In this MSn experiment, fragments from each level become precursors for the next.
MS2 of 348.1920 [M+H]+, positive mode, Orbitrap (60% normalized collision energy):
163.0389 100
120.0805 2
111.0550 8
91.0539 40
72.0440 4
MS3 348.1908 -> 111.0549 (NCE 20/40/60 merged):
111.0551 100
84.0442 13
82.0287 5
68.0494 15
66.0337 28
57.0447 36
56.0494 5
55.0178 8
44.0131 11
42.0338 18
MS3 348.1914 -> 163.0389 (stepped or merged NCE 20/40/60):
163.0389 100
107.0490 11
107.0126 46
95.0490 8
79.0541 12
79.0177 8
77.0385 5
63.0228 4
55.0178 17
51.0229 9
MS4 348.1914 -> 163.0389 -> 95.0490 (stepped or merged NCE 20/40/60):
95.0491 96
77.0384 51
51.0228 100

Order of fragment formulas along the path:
C18H26N3O4+ -(C13H19NO3)-> C5H7N2O+
C18H26N3O4+ -(C9H19N3O)-> C9H7O3+ -(C3O2)-> C6H7O+
Composition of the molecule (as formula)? C18H25N3O4
What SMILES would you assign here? CN(C)C(=O)N1CCC(CNC(=O)c2cccc3c2OCCO3)CC1
